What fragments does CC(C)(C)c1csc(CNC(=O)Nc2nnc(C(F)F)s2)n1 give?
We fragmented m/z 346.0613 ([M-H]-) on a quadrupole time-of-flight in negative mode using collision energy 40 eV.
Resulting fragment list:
> 30 % | 149.994
5–30 % | 129.988, 72.986
≤ 5 % | 81.975, 237.083
CCS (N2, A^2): 186.2
